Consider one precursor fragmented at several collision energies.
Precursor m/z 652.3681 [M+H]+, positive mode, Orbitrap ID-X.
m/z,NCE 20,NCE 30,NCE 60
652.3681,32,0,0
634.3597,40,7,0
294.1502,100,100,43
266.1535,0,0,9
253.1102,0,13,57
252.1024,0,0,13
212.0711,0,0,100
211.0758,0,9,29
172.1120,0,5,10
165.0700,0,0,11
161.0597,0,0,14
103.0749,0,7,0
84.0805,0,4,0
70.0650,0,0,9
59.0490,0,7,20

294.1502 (C19H20NO2+) is most intense at low collision energy but is overtaken by 212.0711 (C13H10NO2+) at high collision energy.
Empirical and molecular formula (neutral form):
C34H53NO11
Molecular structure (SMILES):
C(COCCOCCOCCOCCOCCOCCOC1CCC2(O)C3Cc4ccc(O)c5c4C2(CCN3CC=C)C1O5)OC
Which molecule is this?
Naloxegol
